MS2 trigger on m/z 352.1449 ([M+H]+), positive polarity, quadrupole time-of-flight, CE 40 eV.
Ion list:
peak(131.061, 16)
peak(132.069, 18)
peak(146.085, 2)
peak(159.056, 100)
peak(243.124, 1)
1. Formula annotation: C15H21N5O3S
2. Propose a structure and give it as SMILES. CN(C)S(=O)(=O)N1CCN(C(=O)c2ccc3c(c2)ncn3C)CC1
3. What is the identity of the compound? N,N-dimethyl-4-(1-methyl-1H-1,3-benzodiazole-5-carbonyl)piperazine-1-sulfonamide
